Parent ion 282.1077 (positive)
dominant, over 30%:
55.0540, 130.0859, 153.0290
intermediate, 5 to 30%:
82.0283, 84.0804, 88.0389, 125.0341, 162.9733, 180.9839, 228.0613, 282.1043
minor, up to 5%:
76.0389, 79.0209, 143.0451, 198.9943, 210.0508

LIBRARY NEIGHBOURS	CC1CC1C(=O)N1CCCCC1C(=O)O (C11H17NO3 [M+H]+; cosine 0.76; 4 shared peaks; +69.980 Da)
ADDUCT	[M+H]+
CANDIDATE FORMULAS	C15H20ClNS (-0.3 ppm), C12H15N3O5 (-2.7 ppm), C12H18ClF2NO2 (+3.6 ppm); 12 CHNOPSFCl formulas within 5 ppm
FORMULA	C12H15N3O5
FRAGMENTS	153.0290 C6H5N2O3+; 130.0859 C6H12NO2+; 125.0341 C5H5N2O2+; 88.0389 C3H6NO2+; 55.0540 C4H7+
RDBE	7
NAME	2-[N-(cyclopropylmethyl)-2-(2,4-dioxo-1,2,3,4-tetrahydropyrimidin-1-yl)acetamido]acetic acid
SMILES	O=C(O)CN(CC1CC1)C(=O)Cn1ccc(=O)[nH]c1=O
INSTRUMENT	Orbitrap ID-X
COLLISION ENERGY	NCE 20
